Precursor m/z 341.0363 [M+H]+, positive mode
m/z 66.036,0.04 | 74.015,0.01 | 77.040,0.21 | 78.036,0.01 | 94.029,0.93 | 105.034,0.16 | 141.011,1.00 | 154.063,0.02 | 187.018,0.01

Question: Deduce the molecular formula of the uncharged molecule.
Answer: C14H13ClN2O4S
Question: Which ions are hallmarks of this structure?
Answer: 77.040 = phenyl
Question: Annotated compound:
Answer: N-[(3-chloro-4-methanesulfonylphenyl)methyl]-3-hydroxypyridine-2-carboxamide
Question: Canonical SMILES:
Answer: CS(=O)(=O)c1ccc(CNC(=O)c2ncccc2O)cc1Cl
Question: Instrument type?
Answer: Bruker timsTOF Pro 2
Question: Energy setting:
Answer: 60 eV
Question: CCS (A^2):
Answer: 185.5
